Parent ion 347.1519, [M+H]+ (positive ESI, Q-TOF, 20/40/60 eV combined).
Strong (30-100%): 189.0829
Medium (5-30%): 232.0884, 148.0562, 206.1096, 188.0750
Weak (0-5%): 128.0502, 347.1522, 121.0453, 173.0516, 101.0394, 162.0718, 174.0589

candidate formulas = C12H22F4N4OS (-1.2 ppm), C17H19FN4O3 (+1.5 ppm), C13H24F2O8 (+2.0 ppm), C17H27FO2S2 (+2.8 ppm); 72 CHNOPSFCl formulas within 10 ppm
formula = C17H19FN4O3
smiles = Cn1ccnc1C(NC(=O)NC1CC(C(=O)O)C1)c1ccccc1F
